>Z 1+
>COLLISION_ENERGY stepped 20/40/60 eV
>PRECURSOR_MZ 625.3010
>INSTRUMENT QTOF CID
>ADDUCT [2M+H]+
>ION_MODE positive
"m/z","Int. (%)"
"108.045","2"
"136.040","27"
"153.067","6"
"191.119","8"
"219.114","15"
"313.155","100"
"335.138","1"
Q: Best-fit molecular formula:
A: C18H20N2O3
Q: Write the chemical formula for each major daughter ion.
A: 313.155 C18H21N2O3+; 219.114 C12H15N2O2+; 136.040 C7H6NO2+
Q: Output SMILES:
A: Cn1ccc(C(=O)NC2CCCC2Oc2ccccc2)cc1=O
